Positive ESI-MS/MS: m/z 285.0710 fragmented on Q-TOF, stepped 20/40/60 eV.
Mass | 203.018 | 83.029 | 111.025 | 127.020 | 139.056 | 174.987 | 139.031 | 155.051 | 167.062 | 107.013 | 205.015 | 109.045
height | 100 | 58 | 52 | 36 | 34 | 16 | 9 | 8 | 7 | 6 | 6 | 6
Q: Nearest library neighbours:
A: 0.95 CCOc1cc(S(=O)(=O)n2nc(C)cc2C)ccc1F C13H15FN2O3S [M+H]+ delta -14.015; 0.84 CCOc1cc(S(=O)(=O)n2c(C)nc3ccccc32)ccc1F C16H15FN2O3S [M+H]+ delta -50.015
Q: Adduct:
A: [M+H]+
Q: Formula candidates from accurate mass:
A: C12H13FN2O3S (+2.2 ppm), C23H8 (+4.0 ppm), C15H12N2O2S (+6.2 ppm); 46 CHNOPSFCl formulas within 10 ppm
Q: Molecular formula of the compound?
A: C12H13FN2O3S
Q: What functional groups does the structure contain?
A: benzene ring, pyrazole, aryl fluoride
Q: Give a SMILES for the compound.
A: CCOc1cc(S(=O)(=O)n2ccc(C)n2)ccc1F
